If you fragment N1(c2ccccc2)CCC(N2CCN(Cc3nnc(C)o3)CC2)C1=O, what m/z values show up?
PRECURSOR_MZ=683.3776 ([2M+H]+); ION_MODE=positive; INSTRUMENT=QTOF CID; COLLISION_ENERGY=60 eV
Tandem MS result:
WEAK, below 5%	215.1189 / 342.1924
MEDIUM, 5-30%	98.0838 / 201.1030
STRONG, above 30% of base peak	258.1611
CCS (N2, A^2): 254.8
